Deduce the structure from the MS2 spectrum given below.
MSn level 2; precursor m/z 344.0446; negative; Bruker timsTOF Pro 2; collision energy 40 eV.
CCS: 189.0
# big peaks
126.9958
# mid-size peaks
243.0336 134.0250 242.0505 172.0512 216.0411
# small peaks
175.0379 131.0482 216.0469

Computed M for [M-H]-: 344.0446 + 1.0073 = 345.0519
Accurate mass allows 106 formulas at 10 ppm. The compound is C16H12ClN3O4 (+0.7 ppm, 12 rings plus double bonds).
Which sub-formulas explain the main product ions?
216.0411 C10H6N3O3-, loss of C6H5ClO
172.0512 C9H6N3O-, loss of C7H5ClO3
126.9958 C6H4ClO-, loss of C10H7N3O3
Structural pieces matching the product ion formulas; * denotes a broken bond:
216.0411 *CC(=O)Nc1cccc(-c2noc(=O)[nH]2)c1
126.9958 *Oc1ccc(Cl)cc1
The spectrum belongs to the C16H12ClN3O4 compound O=C(COc1ccc(Cl)cc1)Nc1cccc(-c2noc(=O)[nH]2)c1.
